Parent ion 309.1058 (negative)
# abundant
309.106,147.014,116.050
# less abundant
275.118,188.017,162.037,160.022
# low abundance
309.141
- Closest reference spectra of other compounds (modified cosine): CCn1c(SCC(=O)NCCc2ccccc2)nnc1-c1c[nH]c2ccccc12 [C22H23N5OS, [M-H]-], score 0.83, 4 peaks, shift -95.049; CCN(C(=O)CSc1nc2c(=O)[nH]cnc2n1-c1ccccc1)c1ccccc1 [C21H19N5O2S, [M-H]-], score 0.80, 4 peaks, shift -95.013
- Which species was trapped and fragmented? [M-H]-
- Calc. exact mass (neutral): 310.1140
- Neutral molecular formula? C18H18N2OS
- Which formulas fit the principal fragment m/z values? 188.017 C10H6NOS-, 162.037 C9H8NS-, 160.022 C9H6NS-, 147.014 C8H5NS-, 116.050 C8H6N-
- Elucidated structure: Cc1cc(C)cc(NC(=O)CSc2c[nH]c3ccccc23)c1
- What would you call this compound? N-(3,5-dimethylphenyl)-2-(1H-indol-3-ylsulfanyl)acetamide
- MS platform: Orbitrap ID-X
- CE: 20% (normalized)
